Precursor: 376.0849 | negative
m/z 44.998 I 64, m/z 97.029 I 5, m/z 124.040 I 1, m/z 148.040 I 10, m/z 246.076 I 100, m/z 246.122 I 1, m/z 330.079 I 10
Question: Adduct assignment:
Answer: [M+HCOO]-
Question: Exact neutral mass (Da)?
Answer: 331.0878
Question: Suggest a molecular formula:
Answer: C17H17NO4S
Question: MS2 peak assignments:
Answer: 330.079 C17H16NO4S-, 246.076 C13H12NO4-, 97.029 C5H5O2-
Question: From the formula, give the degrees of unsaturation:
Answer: 10
Question: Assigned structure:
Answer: Cc1cc(C(=O)NCC(O)(c2ccoc2)c2cccs2)c(C)o1
Question: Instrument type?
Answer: Orbitrap ID-X
Question: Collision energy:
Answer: NCE 20
